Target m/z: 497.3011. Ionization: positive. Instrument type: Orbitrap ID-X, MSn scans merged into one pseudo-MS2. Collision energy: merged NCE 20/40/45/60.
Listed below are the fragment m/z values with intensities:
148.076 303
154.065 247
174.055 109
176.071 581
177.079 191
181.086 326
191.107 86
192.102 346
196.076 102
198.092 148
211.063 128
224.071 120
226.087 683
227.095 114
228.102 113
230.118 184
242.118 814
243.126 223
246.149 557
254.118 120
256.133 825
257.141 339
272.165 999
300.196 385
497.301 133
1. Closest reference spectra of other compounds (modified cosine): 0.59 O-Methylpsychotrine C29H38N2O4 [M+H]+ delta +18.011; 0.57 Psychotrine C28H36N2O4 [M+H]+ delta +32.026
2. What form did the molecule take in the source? [M+H]+
3. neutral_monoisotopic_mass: 496.2937
4. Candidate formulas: C29H40N2O5 (+0.2 ppm), C28H46FO2PS (-0.4 ppm), C22H46ClN4O4P (-1.4 ppm), C19H42Cl2N10O (+3.7 ppm); 58 CHNOPSFCl formulas within 5 ppm
5. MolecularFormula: C29H40N2O5
6. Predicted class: Emetine alkaloids
7. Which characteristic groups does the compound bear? methoxy; secondary amine; benzene ring; piperidine
8. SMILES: CCC1C[N+]2([O-])CCc3cc(OC)c(OC)cc3C2CC1CC1NCCc2cc(OC)c(OC)cc21
9. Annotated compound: challenge-213
